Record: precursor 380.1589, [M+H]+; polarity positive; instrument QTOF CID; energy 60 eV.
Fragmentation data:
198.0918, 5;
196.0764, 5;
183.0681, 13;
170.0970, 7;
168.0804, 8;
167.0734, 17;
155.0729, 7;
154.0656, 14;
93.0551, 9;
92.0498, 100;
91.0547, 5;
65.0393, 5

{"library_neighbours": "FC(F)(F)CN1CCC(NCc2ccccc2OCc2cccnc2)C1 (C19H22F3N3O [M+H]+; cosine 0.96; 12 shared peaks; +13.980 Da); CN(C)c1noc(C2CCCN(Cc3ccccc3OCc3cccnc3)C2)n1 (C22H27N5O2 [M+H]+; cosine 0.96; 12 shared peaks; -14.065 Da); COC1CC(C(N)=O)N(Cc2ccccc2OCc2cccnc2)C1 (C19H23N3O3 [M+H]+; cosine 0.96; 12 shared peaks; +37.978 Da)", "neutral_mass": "379.1508", "formula": "C19H20F3N3O2", "precursor_ion": "C19H21F3N3O2+", "smiles": "O=C1CN(Cc2ccccc2OCc2cccnc2)CCN1CC(F)(F)F", "name": "4-({2-[(pyridin-3-yl)methoxy]phenyl}methyl)-1-(2,2,2-trifluoroethyl)piperazin-2-one"}
